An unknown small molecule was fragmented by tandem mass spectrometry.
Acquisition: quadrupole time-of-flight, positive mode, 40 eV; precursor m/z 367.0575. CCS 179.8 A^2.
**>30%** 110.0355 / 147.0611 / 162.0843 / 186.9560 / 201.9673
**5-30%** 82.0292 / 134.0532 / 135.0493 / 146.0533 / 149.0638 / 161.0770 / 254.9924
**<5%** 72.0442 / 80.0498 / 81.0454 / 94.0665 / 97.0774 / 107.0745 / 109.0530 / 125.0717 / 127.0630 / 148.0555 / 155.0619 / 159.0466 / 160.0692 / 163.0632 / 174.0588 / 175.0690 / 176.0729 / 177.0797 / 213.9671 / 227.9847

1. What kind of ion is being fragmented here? [M+H]+
2. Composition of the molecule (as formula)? C15H16BrFN4O
3. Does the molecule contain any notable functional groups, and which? amide, benzene ring, aryl fluoride, aryl bromide
4. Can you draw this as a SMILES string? Cc1n[nH]nc1C(=O)NC(CC1CC1)c1cc(F)cc(Br)c1
